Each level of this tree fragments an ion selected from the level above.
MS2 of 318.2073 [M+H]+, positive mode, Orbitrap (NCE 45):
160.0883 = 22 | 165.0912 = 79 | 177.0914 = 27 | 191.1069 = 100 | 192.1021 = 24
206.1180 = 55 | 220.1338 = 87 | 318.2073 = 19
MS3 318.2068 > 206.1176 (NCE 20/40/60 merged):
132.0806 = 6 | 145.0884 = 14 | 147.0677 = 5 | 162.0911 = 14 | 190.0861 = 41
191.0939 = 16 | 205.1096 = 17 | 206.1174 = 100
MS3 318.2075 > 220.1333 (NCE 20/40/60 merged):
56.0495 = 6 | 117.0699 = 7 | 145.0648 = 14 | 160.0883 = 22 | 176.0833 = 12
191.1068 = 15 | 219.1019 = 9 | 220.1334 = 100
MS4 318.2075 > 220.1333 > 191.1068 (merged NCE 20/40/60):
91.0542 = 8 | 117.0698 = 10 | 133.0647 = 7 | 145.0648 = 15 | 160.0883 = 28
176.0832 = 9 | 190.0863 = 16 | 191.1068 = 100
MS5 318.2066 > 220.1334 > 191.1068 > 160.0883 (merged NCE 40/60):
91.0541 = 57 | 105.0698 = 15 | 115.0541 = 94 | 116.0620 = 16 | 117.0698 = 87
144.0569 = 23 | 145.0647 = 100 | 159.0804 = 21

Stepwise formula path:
C19H28NO3+ -(C7H12O)-> C12H16NO2+
C19H28NO3+ -(C6H10O)-> C13H18NO2+ -(CH3N)-> C12H15O2+ -(CH3O)-> C11H12O+
{"formula": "C19H27NO3", "smiles": "C1CN2CC(CC(C)C)C(=O)CC2c2cc(OC)c(OC)cc21"}
